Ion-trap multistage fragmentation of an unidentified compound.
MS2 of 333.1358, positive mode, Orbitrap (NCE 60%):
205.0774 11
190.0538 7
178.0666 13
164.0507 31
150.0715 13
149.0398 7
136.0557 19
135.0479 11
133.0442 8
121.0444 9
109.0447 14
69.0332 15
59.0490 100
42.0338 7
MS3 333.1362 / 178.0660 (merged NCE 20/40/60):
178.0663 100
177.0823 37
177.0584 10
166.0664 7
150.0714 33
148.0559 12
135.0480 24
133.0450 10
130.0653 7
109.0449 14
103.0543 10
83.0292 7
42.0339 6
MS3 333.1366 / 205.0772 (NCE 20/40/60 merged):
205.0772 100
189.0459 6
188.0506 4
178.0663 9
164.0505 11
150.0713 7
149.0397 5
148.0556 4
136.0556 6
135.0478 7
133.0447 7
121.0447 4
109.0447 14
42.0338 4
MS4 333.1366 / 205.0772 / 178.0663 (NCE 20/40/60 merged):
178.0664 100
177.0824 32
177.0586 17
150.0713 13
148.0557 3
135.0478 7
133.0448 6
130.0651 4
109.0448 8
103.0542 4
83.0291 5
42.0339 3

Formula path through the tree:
C16H18FN4O3+, minus C5H8N2O2 gives C11H10FN2O+, minus CHN gives C10H9FNO+
adduct: [M+H]+
formula: C16H17FN4O3
smiles: c1c(F)ccc(OCc2nc(C(C)OC)no2)c1-c1ccnn1C
